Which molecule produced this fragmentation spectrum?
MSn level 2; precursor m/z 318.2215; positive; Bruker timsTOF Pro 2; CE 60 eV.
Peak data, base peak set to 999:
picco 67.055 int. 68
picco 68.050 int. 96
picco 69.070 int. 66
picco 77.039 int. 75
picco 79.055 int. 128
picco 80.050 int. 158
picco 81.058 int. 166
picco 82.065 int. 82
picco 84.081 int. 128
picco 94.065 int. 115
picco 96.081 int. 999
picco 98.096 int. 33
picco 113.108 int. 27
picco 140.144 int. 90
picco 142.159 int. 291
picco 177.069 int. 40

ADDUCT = [M+H]+
NEUTRAL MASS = 317.2137
FORMULA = C15H31N3O2S
GROUPS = primary amine; sulfonamide; piperidine
SMILES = CC(C)(C)C1CCN(S(=O)(=O)N2CCC(CN)CC2)CC1
NAME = 1-{1-[(4-tert-butylpiperidin-1-yl)sulfonyl]piperidin-4-yl}methanamine
